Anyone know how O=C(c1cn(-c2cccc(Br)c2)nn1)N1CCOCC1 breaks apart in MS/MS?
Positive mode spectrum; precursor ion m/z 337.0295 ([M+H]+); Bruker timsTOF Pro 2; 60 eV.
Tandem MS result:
117.0572 -- 1.00
145.0524 -- 0.49 C7H5N4+
115.0421 -- 0.41
90.0465 -- 0.24
154.9500 -- 0.20 C6H4Br+
143.0370 -- 0.18
144.0442 -- 0.16
115.0542 -- 0.16
193.9607 -- 0.11
130.0649 -- 0.11
144.0685 -- 0.11
89.0382 -- 0.09
143.0733 -- 0.08
88.0300 -- 0.07
168.9476 -- 0.06
142.0650 -- 0.05
166.9511 -- 0.05
70.0293 -- 0.04 C3H4NO+
CCS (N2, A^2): 170.2
